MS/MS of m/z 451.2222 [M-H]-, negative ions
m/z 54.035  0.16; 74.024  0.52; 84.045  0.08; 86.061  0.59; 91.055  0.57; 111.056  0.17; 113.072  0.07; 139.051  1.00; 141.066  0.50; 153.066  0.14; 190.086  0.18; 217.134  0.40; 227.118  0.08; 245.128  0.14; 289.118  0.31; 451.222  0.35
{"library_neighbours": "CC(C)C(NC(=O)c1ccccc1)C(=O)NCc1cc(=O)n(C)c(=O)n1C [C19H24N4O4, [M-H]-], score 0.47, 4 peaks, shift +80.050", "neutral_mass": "452.2311", "formula": "C26H32N2O5", "precursor_ion": "C26H31N2O5-", "name": "Delapril", "smiles": "c1cccc(CCC(NC(C)C(=O)N(CC(=O)O)C2Cc3ccccc3C2)C(=O)OCC)c1", "instrument": "Orbitrap ID-X, MSn scans merged into one pseudo-MS2", "collision_energy": "NCE 20/30/40/60 merged"}
